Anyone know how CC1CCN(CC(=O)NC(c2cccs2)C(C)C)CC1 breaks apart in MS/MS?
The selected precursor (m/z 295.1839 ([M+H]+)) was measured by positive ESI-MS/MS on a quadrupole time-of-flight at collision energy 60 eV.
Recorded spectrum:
30-100%	97.011 [C5H5S+]
5-30%	111.026, 112.112 [C7H14N+]
0-5%	70.066 [C4H8N+], 77.039 [C6H5+], 85.010 [C4H5S+], 91.054, 105.070, 139.058 [C8H11S+]
